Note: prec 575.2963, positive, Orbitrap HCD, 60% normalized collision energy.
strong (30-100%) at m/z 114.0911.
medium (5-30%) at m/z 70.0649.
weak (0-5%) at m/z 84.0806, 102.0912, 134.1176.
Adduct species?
[M+H]+
Molecular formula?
C30H42N2O9
Give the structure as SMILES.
C(=O)(Cc1c(CC)c(O)cc(O)c1C(=O)c1ccc(OCCN2CCOCC2)c(OC)c1)N(CCOC)CCOC
